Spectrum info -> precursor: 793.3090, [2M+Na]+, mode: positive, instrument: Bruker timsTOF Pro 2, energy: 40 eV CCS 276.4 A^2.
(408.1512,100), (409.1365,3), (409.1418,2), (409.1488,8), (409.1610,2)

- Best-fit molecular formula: C21H21F2N3O2
- Parent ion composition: C42H42F4N6NaO4+
- Calc. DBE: 12
